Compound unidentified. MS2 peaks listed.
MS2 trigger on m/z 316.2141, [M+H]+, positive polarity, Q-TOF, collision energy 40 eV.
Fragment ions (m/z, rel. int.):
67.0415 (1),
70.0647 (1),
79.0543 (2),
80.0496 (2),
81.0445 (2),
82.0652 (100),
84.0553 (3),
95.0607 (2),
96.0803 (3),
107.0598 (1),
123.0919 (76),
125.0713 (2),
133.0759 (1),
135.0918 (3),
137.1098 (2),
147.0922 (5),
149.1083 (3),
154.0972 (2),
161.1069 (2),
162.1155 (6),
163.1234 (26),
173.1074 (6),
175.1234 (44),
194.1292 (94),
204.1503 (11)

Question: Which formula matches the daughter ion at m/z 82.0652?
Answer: C5H8N+
Question: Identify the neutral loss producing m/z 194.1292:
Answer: C7H10N2
Question: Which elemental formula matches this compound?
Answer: C17H25N5O
Question: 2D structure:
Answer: CCCc1nc(CN2CCCC2c2nc3c([nH]2)CCCC3)no1
Question: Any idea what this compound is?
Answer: 2-{1-[(5-propyl-1,2,4-oxadiazol-3-yl)methyl]pyrrolidin-2-yl}-4,5,6,7-tetrahydro-1H-1,3-benzodiazole
